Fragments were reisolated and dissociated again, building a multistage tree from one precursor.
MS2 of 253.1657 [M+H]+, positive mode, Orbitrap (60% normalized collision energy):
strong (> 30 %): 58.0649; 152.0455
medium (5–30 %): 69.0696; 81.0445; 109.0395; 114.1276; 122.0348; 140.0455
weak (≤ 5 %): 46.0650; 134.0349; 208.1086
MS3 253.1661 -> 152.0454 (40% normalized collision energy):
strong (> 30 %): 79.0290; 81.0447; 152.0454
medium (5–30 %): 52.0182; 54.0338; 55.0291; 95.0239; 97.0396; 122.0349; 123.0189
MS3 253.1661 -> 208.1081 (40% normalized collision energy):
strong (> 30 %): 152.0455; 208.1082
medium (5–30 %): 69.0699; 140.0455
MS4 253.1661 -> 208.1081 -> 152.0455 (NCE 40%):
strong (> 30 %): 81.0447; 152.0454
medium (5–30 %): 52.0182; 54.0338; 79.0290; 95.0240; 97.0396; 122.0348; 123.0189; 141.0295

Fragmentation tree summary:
C12H21N4O2+ -(C6H15N)-> C6H6N3O2+
C12H21N4O2+ -(C2H7N)-> C10H14N3O2+ -(C4H8)-> C6H6N3O2+
{"formula": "C12H20N4O2", "smiles": "CN(C)CC(C)(C)CNc1ncc(C(=O)O)cn1"}
